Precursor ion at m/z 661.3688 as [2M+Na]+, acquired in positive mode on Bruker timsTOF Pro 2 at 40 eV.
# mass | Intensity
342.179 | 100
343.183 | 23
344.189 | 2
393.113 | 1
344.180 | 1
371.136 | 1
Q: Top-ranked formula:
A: C17H25N3O3
Q: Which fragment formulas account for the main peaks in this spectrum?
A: 342.179 C17H25N3NaO3+
